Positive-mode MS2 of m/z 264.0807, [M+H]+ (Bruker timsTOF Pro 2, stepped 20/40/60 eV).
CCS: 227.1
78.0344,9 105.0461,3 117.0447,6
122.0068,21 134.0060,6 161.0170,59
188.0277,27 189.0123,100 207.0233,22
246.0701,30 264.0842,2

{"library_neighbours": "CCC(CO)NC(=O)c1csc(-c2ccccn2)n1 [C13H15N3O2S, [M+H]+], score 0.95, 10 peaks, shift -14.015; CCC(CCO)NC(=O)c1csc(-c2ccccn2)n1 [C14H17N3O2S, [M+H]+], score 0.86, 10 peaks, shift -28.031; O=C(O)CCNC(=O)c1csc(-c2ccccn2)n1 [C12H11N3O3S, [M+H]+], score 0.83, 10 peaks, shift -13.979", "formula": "C12H13N3O2S", "fragments": "246.0701 C12H12N3OS+; 189.0123 C9H5N2OS+; 188.0277 C9H6N3S+; 161.0170 C8H5N2S+; 78.0344 C5H4N+", "smiles": "CC(CO)NC(=O)c1csc(-c2ccccn2)n1"}
